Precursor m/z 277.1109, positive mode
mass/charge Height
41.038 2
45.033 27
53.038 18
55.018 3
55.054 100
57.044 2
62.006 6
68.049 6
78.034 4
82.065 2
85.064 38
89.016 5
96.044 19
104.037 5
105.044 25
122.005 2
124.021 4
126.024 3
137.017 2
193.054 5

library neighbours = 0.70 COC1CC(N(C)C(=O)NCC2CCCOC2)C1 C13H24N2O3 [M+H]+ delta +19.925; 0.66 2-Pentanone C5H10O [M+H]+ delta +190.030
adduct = [M+H]+
candidate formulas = C12H18ClFN2O2 (-1.7 ppm), C12H20O5S (+1.7 ppm), C13H16N4OS (-3.1 ppm); 13 CHNOPSFCl formulas within 5 ppm
formula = C13H16N4OS
fragments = 96.044 C5H6NO+, 85.064 C5H9O+, 55.054 C4H7+, 53.038 C4H5+, 45.033 C2H5O+
smiles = c1(-c2ccccn2)nnc(N(C)C2CC(OC)C2)s1
instrument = Orbitrap ID-X
collision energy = 60% (normalized)
